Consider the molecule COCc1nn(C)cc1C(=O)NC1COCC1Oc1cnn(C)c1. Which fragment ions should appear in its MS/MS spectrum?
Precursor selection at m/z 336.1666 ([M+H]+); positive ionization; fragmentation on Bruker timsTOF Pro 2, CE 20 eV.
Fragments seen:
#m/z,相対強度,帰属
86.061,2.8,C4H8NO+
114.056,2.2,C5H8NO2+
123.056,2.9,C6H7N2O+
153.067,39.6,C7H9N2O2+
164.083,9.9,C8H10N3O+
201.078,3.2,
218.105,2.8,C10H12N5O+
219.089,19.5,
277.130,6.0,C13H17N4O3+
304.141,100.0,C14H18N5O3+
336.167,7.3,C15H22N5O4+
Ion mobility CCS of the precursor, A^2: 176.7
